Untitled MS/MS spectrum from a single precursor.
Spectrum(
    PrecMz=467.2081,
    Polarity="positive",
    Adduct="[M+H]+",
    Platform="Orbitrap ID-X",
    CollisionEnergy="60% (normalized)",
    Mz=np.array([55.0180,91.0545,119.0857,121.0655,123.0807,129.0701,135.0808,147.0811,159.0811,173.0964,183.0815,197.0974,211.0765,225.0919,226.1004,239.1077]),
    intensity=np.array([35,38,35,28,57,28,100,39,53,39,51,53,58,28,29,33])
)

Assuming [M+H]+, what neutral mass results? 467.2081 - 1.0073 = 466.2008 Da.
Candidates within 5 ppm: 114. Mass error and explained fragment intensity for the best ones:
C28H26N4O3 +0.7 ppm, 100%
C24H31FO8 +1.1 ppm, 100%
C27H30O7 +3.6 ppm, 100%
Result: C27H30O7 (+3.6 ppm, RDBE 13). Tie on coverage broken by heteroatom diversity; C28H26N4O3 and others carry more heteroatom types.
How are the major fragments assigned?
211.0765 C14H11O2+, loss of C13H20O5
197.0974 C14H13O+, loss of C13H18O6
183.0815 C13H11O+, loss of C14H20O6
159.0811 C11H11O+, loss of C16H20O6
147.0811 C10H11O+, loss of C17H20O6
135.0808 C9H11O+, loss of C18H20O6
123.0807 C8H11O+, loss of C19H20O6
Q: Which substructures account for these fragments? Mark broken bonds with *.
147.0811 *C1=C(C)C(c2ccoc2)CC1*
Into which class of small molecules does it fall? Lipids and lipid-like molecules > Prenol lipids
Best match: Nimbolide (C27H30O7), SMILES COC(=O)CC1C2(C)C3=C(C)C(c4ccoc4)CC3OC2C2OC(=O)C3(C)C=CC(=O)C1(C)C23
